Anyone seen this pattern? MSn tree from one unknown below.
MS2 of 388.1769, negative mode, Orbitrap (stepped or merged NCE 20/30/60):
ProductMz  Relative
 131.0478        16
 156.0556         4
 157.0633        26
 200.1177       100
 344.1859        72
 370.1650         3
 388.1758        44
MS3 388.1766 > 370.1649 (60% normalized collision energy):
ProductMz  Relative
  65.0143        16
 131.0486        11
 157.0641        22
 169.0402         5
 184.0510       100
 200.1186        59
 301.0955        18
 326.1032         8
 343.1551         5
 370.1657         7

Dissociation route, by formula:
C22H22N5O2- -(H2O)-> C22H20N5O-
Q: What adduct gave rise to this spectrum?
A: [M-H]-
Q: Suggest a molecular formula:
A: C22H23N5O2
Q: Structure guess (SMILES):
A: C1CCN(c2ccc(Nc3nccc(Nc4ccccc4C(=O)O)n3)cc2)CC1
